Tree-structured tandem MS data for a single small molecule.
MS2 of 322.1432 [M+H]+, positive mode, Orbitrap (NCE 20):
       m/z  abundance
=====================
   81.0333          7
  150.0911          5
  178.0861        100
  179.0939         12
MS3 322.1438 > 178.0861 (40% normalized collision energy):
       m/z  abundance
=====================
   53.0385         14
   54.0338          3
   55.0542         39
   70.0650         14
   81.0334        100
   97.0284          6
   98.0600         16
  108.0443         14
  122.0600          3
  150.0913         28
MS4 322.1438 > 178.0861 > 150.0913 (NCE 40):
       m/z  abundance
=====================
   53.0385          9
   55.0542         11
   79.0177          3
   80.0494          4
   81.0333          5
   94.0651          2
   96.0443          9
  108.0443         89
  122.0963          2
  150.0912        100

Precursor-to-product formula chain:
C20H20NO3+ -(C10H8O)-> C10H12NO2+ -(CO)-> C9H12NO+
Anyone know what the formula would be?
C20H19NO3
Proper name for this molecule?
1-naphthyl [5-(pyrrolidin-1-ylcarbonyl)-2-furyl]methyl ether
Structure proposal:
c1ccc2ccccc2c1OCc1ccc(C(=O)N2CCCC2)o1
